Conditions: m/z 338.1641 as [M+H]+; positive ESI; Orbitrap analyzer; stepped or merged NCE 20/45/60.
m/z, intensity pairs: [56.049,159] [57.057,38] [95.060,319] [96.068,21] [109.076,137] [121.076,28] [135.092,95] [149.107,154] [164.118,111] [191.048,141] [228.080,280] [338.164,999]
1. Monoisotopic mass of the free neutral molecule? 337.1572
2. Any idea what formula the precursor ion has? C15H24N5O2S+
3. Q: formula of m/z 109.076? C6H9N2+
4. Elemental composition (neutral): C15H23N5O2S
5. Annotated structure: CCn1cc(S(=O)(=O)N2CCCC(c3ccn(C)n3)C2)nc1C
